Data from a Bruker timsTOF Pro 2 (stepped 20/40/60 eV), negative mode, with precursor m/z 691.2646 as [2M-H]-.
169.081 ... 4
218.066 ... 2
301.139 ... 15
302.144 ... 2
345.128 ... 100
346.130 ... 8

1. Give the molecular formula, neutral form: C18H22N2O3S
2. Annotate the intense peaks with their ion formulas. 345.128 C18H21N2O3S-, 301.139 C17H21N2OS-, 169.081 C8H13N2S-
3. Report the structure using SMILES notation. CC(C)(C)c1nc(CNC(=O)CCc2ccc(C(=O)O)cc2)cs1
